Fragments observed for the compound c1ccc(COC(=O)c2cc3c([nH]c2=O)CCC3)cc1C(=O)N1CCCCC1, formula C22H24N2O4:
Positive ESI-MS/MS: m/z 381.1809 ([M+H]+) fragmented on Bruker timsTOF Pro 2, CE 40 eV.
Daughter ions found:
mz,intensity
280.0979,22
252.1026,31
220.1339,60
202.1235,31
162.0559,168
119.0495,999
91.0549,199
